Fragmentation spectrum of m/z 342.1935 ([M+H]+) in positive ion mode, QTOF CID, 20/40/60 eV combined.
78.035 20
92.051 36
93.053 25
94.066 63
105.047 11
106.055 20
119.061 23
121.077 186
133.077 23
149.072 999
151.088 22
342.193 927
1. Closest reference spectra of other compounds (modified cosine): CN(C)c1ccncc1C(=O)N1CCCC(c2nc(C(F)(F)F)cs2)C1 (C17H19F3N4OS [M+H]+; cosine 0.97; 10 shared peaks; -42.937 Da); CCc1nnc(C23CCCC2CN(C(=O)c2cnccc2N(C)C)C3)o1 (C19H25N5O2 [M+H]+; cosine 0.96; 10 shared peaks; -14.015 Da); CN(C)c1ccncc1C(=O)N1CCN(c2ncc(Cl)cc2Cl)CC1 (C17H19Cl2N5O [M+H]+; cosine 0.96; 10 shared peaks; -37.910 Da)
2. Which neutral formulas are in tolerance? C18H23N5O2 (+3.1 ppm), C12H25F2N5O4 (-3.6 ppm), C18H31NOS2 (+4.4 ppm), C14H29ClFN3O3 (-5.6 ppm), C15H27N5O2S (-6.8 ppm); 30 CHNOPSFCl formulas within 10 ppm
3. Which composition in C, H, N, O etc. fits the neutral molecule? C18H23N5O2
4. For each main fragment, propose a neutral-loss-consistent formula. 149.072 C8H9N2O+, 121.077 C7H9N2+, 92.051 C6H6N+
5. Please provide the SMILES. Cc1nnc(C23CCCC2CN(C(=O)c2cnccc2N(C)C)C3)o1
